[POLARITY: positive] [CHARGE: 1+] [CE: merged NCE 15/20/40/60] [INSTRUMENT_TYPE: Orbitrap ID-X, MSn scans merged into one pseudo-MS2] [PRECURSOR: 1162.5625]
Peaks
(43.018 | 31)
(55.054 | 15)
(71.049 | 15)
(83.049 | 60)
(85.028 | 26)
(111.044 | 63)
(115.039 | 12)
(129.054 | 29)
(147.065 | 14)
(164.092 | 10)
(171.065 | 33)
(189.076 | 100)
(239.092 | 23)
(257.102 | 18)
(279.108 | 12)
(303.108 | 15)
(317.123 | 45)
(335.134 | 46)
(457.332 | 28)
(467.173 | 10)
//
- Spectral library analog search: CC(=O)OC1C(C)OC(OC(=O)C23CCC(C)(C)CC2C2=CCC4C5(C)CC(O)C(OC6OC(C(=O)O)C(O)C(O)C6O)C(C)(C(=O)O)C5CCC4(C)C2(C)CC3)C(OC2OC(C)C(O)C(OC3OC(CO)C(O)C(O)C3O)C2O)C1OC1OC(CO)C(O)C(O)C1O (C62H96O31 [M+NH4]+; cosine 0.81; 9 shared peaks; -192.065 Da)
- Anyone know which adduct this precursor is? [M+NH4]+
- Monoisotopic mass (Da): 1144.5302
- State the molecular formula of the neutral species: C55H84O25
- Main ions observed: 335.134 C14H23O9+, 317.123 C14H21O8+, 189.076 C8H13O5+, 111.044 C6H7O2+, 83.049 C5H7O+
- Which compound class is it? Lipids and lipid-like molecules > Prenol lipids > Terpene glycosides
- Suggested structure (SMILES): CC(=O)OC1C(C)OC(OC(=O)C23CCC(C)(C)CC2C2=CCC4C5(C)CC(O)C(OC6OC(C(=O)O)C(O)C(O)C6O)C(C)(C(=O)O)C5CCC4(C)C2(C)CC3)C(OC2OC(C)C(O)C(O)C2O)C1OC1OCC(O)(CO)C1O
